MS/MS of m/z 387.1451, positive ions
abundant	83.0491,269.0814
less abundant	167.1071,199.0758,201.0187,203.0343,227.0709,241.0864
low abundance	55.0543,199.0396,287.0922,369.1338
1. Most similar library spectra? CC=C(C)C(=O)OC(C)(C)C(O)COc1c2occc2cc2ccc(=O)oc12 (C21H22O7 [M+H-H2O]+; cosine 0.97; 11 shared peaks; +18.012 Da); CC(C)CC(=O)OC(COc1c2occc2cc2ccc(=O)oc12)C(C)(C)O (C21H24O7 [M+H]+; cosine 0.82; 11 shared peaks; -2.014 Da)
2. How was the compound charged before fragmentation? [M+H]+
3. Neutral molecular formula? C21H22O7
4. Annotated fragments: 269.0814 C16H13O4+, 167.1071 C10H15O2+, 83.0491 C5H7O+
5. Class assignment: Phenylpropanoids and polyketides > Coumarins and derivatives > Furanocoumarins
6. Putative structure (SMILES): CC=C(C)C(=O)OC(COc1c2occc2cc2ccc(=O)oc12)C(C)(C)O
7. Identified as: Tomasin
8. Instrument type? Orbitrap ID-X
9. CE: NCE 20
